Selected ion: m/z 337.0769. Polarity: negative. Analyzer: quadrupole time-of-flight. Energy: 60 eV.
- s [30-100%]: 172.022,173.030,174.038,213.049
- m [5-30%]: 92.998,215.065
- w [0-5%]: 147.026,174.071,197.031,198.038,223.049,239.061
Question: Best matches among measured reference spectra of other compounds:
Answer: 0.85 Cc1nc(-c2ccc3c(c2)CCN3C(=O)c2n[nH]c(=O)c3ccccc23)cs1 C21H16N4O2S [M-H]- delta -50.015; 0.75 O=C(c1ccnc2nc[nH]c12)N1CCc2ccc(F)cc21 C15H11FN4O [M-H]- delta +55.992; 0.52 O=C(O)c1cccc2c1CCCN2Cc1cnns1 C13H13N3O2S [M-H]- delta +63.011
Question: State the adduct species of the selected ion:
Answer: [M-H]-
Question: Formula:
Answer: C17H14N4O2S
Question: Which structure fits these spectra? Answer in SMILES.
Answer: O=c1ccc(C(=O)N2CCc3cc(-c4csc(C)n4)ccc32)n[nH]1
